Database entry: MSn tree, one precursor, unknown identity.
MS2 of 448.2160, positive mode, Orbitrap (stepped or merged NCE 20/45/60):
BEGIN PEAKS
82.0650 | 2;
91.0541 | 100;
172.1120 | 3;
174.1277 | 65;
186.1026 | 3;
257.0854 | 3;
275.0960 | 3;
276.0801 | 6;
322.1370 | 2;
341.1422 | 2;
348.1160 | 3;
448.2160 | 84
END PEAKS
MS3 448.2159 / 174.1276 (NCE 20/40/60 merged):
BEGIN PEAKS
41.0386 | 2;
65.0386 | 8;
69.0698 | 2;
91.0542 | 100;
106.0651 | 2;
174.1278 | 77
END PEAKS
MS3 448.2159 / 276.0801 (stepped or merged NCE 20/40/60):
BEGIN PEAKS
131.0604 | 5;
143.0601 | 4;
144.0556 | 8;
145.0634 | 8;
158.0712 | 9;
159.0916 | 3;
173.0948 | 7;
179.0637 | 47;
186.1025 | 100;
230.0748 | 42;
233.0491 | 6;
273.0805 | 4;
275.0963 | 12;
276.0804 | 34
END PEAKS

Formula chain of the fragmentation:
C25H30N5OS+, minus C13H14N4OS gives C12H16N+
ADDUCT	[M+H]+
FORMULA	C25H29N5OS
SMILES	O=C(NC1CCN(Cc2ccccc2)CC1)c1csc(-c2ccc(N3CCCC3)nc2)n1
NAME	N-(1-BENZYLPIPERIDIN-4-YL)-2-[6-(PYRROLIDIN-1-YL)PYRIDIN-3-YL]-1,3-THIAZOLE-4-CARBOXAMIDE
